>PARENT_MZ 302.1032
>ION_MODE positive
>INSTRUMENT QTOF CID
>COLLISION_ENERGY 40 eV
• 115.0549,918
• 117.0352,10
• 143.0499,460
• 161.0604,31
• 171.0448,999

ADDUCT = [M+H]+
FORMULA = C16H15NO5
GROUPS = carboxylic acid; amide; benzene ring; morpholine; furan
SMILES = O=C(O)C1COCCN1C(=O)c1cccc(-c2ccoc2)c1
